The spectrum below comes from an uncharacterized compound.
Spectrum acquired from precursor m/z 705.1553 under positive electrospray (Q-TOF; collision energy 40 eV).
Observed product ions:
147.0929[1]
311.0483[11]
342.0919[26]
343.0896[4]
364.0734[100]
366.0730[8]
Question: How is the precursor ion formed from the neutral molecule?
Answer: [2M+Na]+
Question: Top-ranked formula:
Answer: C17H15N3O3S
Question: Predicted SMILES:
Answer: O=C(NC)c1ccc(C)c(NC(=O)c2csc(-c3ccoc3)n2)c1
